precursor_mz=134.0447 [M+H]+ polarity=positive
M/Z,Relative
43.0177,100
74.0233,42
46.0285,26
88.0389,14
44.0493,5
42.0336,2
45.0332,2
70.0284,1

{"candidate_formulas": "C4H7NO4 (-0.6 ppm)", "formula": "C4H7NO4", "precursor_ion": "C4H8NO4+", "class": "Carboxylic acids and derivatives / Amino acids, peptides, and analogues", "smiles": "NC(CC(=O)O)C(=O)O", "name": "L-aspartic acid", "reported_from": "Caenorhabditis elegans, Homo sapiens, among others", "instrument": "Orbitrap ID-X", "collision_energy": "NCE 60"}
